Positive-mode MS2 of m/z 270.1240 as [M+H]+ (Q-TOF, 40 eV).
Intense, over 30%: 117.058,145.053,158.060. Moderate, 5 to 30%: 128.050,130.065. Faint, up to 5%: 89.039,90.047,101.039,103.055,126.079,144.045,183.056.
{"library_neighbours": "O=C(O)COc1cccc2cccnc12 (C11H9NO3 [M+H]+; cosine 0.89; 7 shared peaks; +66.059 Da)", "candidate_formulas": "C15H15N3O2 (+1.1 ppm), C9H21Cl2N5 (-2.5 ppm), C14H20ClNO2 (-5.7 ppm), C8H12FN9O (+6.8 ppm), C9H20ClN3O4 (+9.3 ppm); 20 CHNOPSFCl formulas within 10 ppm", "formula": "C15H15N3O2", "fragments": "158.060 C10H8NO+, 145.053 C9H7NO+, 130.065 C9H8N+, 128.050 C9H6N+, 117.058 C8H7N+", "smiles": "CC(C)c1nnc(COc2cccc3cccnc23)o1"}
